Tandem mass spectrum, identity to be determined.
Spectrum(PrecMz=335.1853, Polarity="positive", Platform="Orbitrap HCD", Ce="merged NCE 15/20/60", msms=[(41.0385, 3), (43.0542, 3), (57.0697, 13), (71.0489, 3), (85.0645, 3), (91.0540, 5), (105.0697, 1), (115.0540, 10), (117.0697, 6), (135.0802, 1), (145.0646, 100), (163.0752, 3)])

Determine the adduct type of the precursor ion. [M+H]+. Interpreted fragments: 145.0646 C10H9O+, 115.0540 C9H7+, 57.0697 C4H9+. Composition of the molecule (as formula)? C19H26O5. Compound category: Phenol esters. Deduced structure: CCC(C)C(=O)Oc1cc(C)ccc1C1(COC(=O)C(C)C)CO1.
